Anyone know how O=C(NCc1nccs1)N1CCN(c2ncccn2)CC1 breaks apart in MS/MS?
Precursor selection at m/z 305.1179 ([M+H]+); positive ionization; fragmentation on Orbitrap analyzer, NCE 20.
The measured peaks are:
low abundance [<5%]: [191.093 [C9H11N4O+]]
less abundant [5-30%]: [98.006 [C4H4NS+], 122.071 [C6H8N3+]]
abundant [>30%]: [141.011 [C5H5N2OS+], 165.113 [C8H13N4+]]
